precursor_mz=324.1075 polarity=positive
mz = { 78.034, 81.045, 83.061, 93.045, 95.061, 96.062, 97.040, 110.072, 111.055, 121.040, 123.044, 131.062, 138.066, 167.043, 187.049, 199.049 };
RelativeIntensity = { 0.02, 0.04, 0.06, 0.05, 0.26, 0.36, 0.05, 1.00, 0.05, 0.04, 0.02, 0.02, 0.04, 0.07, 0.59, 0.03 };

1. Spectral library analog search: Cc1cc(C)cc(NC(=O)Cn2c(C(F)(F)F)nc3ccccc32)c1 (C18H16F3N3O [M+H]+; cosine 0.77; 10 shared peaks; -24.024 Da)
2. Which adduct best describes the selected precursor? [M+H]+
3. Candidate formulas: C12H17F3N3O2P (-2.6 ppm), C14H12F3N5O (+2.6 ppm), C12H17N7S2 (+4.8 ppm), C8H15ClFN9O2 (-5.9 ppm); 54 CHNOPSFCl formulas within 10 ppm
4. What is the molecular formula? C14H12F3N5O
5. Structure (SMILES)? Cn1cc(NC(=O)Cn2c(C(F)(F)F)nc3ccccc32)cn1
6. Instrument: Bruker timsTOF Pro 2
7. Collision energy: 40 eV
8. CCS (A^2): 168.1
